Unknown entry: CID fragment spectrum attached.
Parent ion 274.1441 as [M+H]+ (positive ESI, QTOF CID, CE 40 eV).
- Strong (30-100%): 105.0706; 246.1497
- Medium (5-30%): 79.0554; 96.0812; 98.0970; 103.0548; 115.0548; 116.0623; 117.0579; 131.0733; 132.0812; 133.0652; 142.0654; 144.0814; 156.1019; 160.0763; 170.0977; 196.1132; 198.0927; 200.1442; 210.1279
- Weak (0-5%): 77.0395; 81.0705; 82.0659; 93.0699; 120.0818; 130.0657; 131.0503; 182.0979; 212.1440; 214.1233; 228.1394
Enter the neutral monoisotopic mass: 273.1365. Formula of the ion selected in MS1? C16H20NO3+. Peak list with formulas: 246.1497 C15H20NO2+; 132.0812 C9H10N+; 105.0706 C8H9+. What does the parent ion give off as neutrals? CO (carbon monoxide) to 246.1497. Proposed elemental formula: C16H19NO3. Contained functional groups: carboxylic acid, amide, benzene ring, pyrrolidine. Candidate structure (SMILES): CC1CN(C(=O)C2Cc3ccccc32)CC1(C)C(=O)O.
